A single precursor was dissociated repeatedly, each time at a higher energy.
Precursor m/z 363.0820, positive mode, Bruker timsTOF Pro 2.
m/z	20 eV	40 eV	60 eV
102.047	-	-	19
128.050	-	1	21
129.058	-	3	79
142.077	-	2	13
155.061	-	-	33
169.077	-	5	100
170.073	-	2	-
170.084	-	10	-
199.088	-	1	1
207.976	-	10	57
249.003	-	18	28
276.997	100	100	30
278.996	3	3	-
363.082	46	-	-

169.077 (C11H9N2+) becomes the base peak at high energy, while 276.997 (C12H10BrN2O+) holds that role at low energy.
What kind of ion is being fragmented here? [M+H]+. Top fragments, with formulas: 276.997 C12H10BrN2O+, 249.003 C11H10BrN2+, 169.077 C11H9N2+, 155.061 C10H7N2+, 129.058 C9H7N+, 128.050 C9H6N+. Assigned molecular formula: C16H19BrN4O. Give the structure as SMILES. C1CN(C(=O)c2ccc(-n3nc(C)c(Br)c3C)cc2)CC1N. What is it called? (3S)-1-[4-(4-bromo-3,5-dimethyl-1H-pyrazol-1-yl)benzoyl]pyrrolidin-3-amine.
